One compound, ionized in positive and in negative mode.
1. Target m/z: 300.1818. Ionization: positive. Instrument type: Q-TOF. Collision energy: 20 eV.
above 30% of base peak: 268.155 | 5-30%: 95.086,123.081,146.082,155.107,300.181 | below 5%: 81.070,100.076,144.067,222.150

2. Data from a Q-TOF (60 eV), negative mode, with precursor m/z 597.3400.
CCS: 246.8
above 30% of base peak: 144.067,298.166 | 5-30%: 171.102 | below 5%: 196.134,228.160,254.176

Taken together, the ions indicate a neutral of 299.1745 from 300.1818 as [M+H]+, 299.1736 from 597.3400 as [2M-H]-.
FORMULA	C15H25NO5
FRAGMENTS	from the [M+H]+ precursor, 268.155 C14H22NO4+; 155.107 C9H15O2+; 146.082 C6H12NO3+; 123.081 C8H11O+; 95.086 C7H11+
NAME	rac-(2R,6R)-4-[2-(3-methoxycyclohexyl)acetyl]-6-methylmorpholine-2-carboxylic acid
SMILES	C1C(C(=O)O)OC(C)CN1C(=O)CC1CCCC(OC)C1
